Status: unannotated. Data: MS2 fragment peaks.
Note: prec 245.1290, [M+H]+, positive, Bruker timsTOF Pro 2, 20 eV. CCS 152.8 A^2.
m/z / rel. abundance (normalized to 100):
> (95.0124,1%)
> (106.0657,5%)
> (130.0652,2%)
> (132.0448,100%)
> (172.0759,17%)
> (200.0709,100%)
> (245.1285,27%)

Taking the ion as [M+H]+, the neutral mass is 245.1290 - 1.0073 = 244.1217 Da.
Formula: C14H16N2O2, +2.2 ppm, RDBE 8 (one of 12 candidates at 10 ppm).
Major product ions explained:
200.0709 C12H10NO2+, loss of dimethylamine or ethylamine (C2H7N)
172.0759 C11H10NO+, loss of C3H7NO
132.0448 C8H6NO+, loss of C6H11NO
106.0657 C7H8N+, loss of C7H9NO2
Substructure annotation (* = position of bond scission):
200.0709 *Cc1ccccc1NC(=O)c1ccoc1
132.0448 *Cc1ccccc1NC(*)=O
106.0657 *Cc1ccccc1N*
In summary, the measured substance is CN(C)Cc1ccccc1NC(=O)c1ccoc1, of composition C14H16N2O2.
